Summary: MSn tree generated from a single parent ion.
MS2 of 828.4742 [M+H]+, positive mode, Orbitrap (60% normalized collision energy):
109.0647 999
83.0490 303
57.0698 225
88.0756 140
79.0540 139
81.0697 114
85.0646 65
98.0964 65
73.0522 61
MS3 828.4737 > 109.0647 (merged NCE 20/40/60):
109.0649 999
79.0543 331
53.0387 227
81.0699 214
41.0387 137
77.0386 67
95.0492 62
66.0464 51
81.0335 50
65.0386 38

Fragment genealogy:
C42H70NO15+ -(C35H61NO14)-> C7H9O+
formula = C42H69NO15
class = Carbohydrates and carbohydrate conjugates
smiles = COC1C(OC(C)=O)CC(=O)OC(C)CC=CC=CC(O)C(C)CC(CC=O)C1OC1OC(C)C(OC2CC(C)(O)C(OC(=O)CC(C)C)C(C)O2)C(N(C)C)C1O
name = josamycin
